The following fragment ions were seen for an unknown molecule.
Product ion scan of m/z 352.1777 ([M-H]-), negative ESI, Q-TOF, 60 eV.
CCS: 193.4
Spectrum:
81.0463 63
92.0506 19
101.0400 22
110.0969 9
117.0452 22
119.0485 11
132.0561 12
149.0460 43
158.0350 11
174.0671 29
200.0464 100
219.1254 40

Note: [M-H]- assumed; M = 352.1777 + 1.0073 = 353.1850 Da.
Elemental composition C19H23N5O2 (-0.6 ppm, RDBE 11), picked from 30 formulas within 10 ppm.
Proposed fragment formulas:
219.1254 C11H15N4O-, loss of C8H7NO
200.0464 C10H6N3O2-, loss of C9H16N2
174.0671 C9H8N3O-, loss of C10H14N2O
149.0460 C6H5N4O-, loss of C13H17NO
81.0463 C4H5N2-, loss of C15H17N3O2
Possible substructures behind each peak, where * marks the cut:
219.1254 *c1noc(-c2cc(C)nn2C(CC)CC)n1
200.0464 *c1nc(CC(=O)Nc2ccccc2)no1
149.0460 *c1noc(-c2cc(C)nn2*)n1
81.0463 *c1cc(C)nn1*
Our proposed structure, c1c(C)nn(C(CC)CC)c1-c1nc(CC(=O)Nc2ccccc2)no1, matches the formula C19H23N5O2.
